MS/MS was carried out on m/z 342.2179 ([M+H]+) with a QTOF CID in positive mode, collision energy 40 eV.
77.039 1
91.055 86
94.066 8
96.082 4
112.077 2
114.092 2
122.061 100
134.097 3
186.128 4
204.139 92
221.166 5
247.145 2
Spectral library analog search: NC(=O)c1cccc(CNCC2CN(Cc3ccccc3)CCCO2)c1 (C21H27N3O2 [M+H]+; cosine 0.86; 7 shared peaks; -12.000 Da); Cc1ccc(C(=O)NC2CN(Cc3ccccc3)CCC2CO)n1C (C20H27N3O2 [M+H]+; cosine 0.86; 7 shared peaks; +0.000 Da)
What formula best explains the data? C20H27N3O2
Suggested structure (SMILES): Cc1cc(C)c(C(=O)NC2CN(Cc3ccccc3)CCC2CO)[nH]1
